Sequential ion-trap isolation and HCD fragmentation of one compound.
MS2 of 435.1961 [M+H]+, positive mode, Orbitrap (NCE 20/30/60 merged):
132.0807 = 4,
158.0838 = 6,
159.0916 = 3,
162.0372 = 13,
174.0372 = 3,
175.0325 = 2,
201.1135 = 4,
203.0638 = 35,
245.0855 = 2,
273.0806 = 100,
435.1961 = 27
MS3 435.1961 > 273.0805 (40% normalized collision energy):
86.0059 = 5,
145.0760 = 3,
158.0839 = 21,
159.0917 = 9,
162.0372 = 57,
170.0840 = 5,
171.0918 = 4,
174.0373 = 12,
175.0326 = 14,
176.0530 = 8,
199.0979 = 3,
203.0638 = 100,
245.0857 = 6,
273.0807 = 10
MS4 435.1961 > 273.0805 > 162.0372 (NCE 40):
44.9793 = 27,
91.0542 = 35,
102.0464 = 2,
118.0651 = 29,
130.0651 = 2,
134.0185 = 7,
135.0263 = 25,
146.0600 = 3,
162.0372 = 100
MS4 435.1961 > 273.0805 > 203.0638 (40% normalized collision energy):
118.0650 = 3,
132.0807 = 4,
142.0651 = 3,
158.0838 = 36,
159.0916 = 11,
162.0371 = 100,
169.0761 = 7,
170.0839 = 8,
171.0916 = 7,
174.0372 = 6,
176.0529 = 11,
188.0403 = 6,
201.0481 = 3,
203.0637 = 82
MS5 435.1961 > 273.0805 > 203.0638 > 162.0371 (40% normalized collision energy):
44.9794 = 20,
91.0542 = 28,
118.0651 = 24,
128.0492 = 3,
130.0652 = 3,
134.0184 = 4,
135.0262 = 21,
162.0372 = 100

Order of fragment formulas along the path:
C23H27N6OS+ -(C10H14N2)-> C13H13N4OS+ -(C2H2N2O)-> C11H11N2S+ -(C2H3N)-> C9H8NS+
formula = C23H26N6OS
smiles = Cc1ccc(N2CCn3c(SCC(=O)N4CCN(c5ccccc5)CC4)nnc32)cc1
